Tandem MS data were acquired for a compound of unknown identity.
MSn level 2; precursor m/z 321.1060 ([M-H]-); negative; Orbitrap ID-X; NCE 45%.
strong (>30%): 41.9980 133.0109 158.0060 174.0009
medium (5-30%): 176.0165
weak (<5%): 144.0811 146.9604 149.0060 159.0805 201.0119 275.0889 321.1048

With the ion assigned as [M-H]-, the free molecule has mass 321.1060 + 1.0073 = 322.1133.
30 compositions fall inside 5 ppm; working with C19H18N2OS (-2.2 ppm; RDBE 12).
Assign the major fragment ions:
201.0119 C10H5N2OS-, loss of C9H12
176.0165 C9H6NOS-, loss of C10H11N
174.0009 C9H4NOS-, loss of C10H13N
158.0060 C9H4NS-, loss of C10H13NO
144.0811 C10H10N-, loss of C9H7NOS
133.0109 C8H5S-, loss of C11H12N2O
41.9980 CNO-, loss of C18H17NS; cyanate
Pieces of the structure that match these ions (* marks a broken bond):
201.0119 *C=NNC(=O)c1csc2ccccc12
176.0165 *NC(=O)c1csc2ccccc12
174.0009 *NC(=O)c1csc2ccccc12
144.0811 *N=Cc1c(C)cc(C)cc1C
Structure: Cc1cc(C)c(C=NNC(=O)c2csc3ccccc23)c(C)c1 (C19H18N2OS).
